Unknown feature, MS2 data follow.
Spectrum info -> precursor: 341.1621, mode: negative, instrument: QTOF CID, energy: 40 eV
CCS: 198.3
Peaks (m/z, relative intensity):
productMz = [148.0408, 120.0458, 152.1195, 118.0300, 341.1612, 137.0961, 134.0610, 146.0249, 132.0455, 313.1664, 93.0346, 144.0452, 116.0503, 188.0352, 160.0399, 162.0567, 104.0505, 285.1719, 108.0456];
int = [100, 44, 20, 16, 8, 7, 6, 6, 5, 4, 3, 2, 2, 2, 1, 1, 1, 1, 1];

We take [M-H]-, so the intact neutral weighs 341.1621 + 1.0073 = 342.1694 Da.
For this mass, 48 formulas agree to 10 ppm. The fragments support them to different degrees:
C18H22N4O3 +0.5 ppm, 100%
C12H23N8O2P +3.6 ppm, 100%
C11H19FN10O2 +5.1 ppm, 100%
C18H22N4O3 and C12H23N8O2P explain the fragments about equally well. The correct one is C18H22N4O3 (+0.5 ppm, RDBE 10).
Assigned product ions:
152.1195 C8H14N3-, loss of C10H7NO3
148.0408 C8H6NO2-, loss of C10H15N3O
146.0249 C8H4NO2-, loss of C10H17N3O
134.0610 C8H8NO-, loss of C10H13N3O2
132.0455 C8H6NO-, loss of C10H15N3O2
120.0458 C7H6NO-, loss of C11H15N3O2
118.0300 C7H4NO-, loss of C11H17N3O2
The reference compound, Cn1nc(C(C)(C)C)cc1NC(=O)CN1C(=O)COc2ccccc21, has the formula C18H22N4O3.
